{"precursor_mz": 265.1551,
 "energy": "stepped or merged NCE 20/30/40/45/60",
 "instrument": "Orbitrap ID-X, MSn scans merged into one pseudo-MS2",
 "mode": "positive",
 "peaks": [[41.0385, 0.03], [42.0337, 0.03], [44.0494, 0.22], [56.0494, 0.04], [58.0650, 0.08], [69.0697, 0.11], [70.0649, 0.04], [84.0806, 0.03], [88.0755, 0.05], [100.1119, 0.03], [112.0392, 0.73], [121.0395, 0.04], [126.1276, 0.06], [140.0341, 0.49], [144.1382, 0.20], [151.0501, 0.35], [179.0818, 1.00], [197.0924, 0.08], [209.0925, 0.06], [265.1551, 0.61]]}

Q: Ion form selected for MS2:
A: [M+H]+
Q: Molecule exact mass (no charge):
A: 264.1474
Q: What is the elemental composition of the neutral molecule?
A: C14H20N2O3
Q: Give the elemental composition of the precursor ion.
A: C14H21N2O3+
Q: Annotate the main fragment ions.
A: 179.0818 C9H11N2O2+, 151.0501 C7H7N2O2+, 112.0392 C5H6NO2+
Q: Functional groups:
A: amide, pyridine
Q: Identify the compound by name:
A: 2-[2-(propan-2-yl)-1,4-oxazepane-4-carbonyl]pyridin-3-ol
Q: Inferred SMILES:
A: CC(C)C1CN(C(=O)c2ncccc2O)CCCO1
